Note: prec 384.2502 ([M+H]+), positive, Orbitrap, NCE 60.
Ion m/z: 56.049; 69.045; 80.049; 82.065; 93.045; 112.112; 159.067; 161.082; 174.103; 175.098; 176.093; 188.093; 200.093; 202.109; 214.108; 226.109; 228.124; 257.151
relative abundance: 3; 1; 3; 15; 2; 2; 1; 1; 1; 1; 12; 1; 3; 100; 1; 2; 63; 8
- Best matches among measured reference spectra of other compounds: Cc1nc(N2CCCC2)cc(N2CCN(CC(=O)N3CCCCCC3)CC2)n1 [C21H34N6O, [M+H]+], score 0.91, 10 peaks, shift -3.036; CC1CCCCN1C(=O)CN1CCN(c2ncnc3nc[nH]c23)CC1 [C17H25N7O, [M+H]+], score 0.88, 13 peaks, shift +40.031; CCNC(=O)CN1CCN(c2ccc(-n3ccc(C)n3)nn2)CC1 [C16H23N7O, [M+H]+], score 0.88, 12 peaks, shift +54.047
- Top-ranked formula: C20H29N7O
- Which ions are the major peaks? 257.151 C13H17N6+, 228.124 C12H14N5+, 202.109 C10H12N5+, 200.093 C10H10N5+, 176.093 C8H10N5+, 82.065 C5H8N+, 56.049 C3H6N+
- Tentative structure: Cc1nc(N2CCN(CC(=O)N3CCC(C)CC3)CC2)cc(-n2cccn2)n1
- Name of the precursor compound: 2-{4-[2-methyl-6-(1H-pyrazol-1-yl)pyrimidin-4-yl]piperazin-1-yl}-1-(4-methylpiperidin-1-yl)ethan-1-one
